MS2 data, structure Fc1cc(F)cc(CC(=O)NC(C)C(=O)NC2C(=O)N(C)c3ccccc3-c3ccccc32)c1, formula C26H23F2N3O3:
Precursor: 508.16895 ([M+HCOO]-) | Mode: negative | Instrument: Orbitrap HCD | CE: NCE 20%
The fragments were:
major [>30%]: 224.05264 [C11H8F2NO2-],237.10307 [C15H13N2O-],255.09464 [C12H13F2N2O2-],308.13971 [C18H18N3O2-],462.16260 [C26H22F2N3O3-]. moderate [5-30%]: 127.03659 [C7H5F2-],127.05128 [C5H7N2O2-],153.01573 [C8H3F2O-],234.09216 [C16H12NO-],334.11270,405.14096. minor [<5%]: 44.99795,170.04231 [C8H6F2NO-],180.06297 [C10H8F2N-],277.09808 [C17H13N2O2-],281.07364.
